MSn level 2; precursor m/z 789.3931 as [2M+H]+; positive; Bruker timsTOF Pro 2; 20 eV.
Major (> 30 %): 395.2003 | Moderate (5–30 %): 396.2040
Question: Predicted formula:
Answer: C20H30N2O4S
